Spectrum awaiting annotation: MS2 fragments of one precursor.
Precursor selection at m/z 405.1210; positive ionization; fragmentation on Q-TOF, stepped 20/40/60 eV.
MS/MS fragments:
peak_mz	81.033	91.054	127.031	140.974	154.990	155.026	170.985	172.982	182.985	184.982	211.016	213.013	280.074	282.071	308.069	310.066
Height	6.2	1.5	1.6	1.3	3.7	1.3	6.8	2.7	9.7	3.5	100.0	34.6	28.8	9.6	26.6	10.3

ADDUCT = [M+H]+
FORMULA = C20H21ClN2O5
SMILES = O=C(NCc1ccco1)C1CCCN1C(=O)c1cc(Cl)c2c(c1)OCCCO2
NAME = 1-(9-chloro-3,4-dihydro-2H-1,5-benzodioxepine-7-carbonyl)-N-[(furan-2-yl)methyl]pyrrolidine-2-carboxamide
